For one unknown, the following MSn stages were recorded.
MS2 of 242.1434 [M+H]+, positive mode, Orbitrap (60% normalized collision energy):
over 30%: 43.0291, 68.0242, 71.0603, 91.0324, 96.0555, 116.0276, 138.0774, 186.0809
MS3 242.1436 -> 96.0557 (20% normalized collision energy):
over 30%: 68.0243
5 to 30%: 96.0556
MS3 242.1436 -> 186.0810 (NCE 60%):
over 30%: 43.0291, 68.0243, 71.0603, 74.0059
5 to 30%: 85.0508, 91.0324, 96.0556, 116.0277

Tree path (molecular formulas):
C10H20N5S+ -(C4H8)-> C6H12N5S+
FORMULA: C10H19N5S
SMILES: CCNc1nc(NC(C)(C)C)nc(SC)n1
NAME: Terbutryn
